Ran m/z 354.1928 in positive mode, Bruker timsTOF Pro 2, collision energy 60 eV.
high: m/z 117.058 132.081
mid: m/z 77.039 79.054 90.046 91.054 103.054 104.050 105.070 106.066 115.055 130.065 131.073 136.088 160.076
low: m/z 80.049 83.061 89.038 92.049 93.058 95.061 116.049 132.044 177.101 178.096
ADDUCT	[M+H]+
FORMULA	C19H23N5O2
GROUPS	amide; lactam; pyridine; pyrazole
SMILES	Cc1nc(C2CC2)ccc1C(=O)NC1CCC(=O)NC1c1ccnn1C
